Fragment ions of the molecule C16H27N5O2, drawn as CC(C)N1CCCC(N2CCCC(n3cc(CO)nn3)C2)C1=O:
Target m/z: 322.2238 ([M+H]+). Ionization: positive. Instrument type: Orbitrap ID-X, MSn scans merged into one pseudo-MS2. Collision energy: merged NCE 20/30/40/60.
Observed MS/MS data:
- Dominant [above 30% of base peak]: 193.1701 [C12H21N2+] 223.1807 [C13H23N2O+]
- Intermediate [5-30%]: 70.0651 [C4H8N+] 82.0651 [C5H8N+] 84.0808 [C5H10N+] 112.1121 [C7H14N+] 136.1122 [C9H14N+] 322.2241 [C16H28N5O2+]
- Minor [below 5%]: 68.0495 [C4H6N+] 83.0729 [C5H9N+] 108.0808 [C7H10N+] 110.0965 [C7H12N+] 112.0758 [C6H10NO+] 122.0964 [C8H12N+] 124.1121 [C8H14N+] 126.0915 [C7H12NO+] 165.1387 [C10H17N2+] 169.1337 [C9H17N2O+]
